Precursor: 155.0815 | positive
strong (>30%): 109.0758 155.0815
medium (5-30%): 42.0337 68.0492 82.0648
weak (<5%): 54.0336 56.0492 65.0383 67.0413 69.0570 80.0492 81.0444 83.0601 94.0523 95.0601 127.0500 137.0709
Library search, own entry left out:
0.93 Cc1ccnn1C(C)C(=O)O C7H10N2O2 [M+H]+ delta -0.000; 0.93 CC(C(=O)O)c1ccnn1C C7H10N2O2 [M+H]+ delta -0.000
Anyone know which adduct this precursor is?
[M+H]+
Formula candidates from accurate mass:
C7H10N2O2 (0.0 ppm)
Formula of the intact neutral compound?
C7H10N2O2
Annotate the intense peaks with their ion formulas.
109.0758 C6H9N2+, 83.0601 C4H7N2+
Detected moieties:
carboxylic acid, pyrazole
Structural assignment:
n1(C)cc(C(C)C(=O)O)cn1
MS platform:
Orbitrap ID-X
Which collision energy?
NCE 20/30/60 merged
